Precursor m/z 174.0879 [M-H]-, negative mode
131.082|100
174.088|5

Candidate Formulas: C6H13N3O3 (-2.9 ppm)
Formula: C6H13N3O3
Precursor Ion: C6H12N3O3-
Fragments: 131.082 C5H11N2O2-
Neutral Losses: CHNO (isocyanic acid) to 131.082
Class: Organic acids and derivatives > Carboxylic acids and derivatives > Amino acids, peptides, and analogues
Np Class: Amino acids and Peptides / Small peptides
Name: L-citrulline
Smiles: NC(=O)NCCCC(N)C(=O)O
Reported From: Caenorhabditis elegans, Homo sapiens, Escherichia coli and others
Instrument: Orbitrap ID-X
Collision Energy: 15% (normalized)
